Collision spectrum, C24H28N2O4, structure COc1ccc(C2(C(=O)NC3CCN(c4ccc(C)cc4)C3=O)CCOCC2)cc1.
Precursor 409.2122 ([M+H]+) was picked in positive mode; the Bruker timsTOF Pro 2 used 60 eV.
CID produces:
Peak m/z	Int. (%)
91.055	13
105.071	10
120.082	8
121.066	37
133.066	100
135.081	35
146.073	6
147.082	27
158.073	9
161.097	18
163.076	7
173.098	5
Ion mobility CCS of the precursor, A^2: 206.2
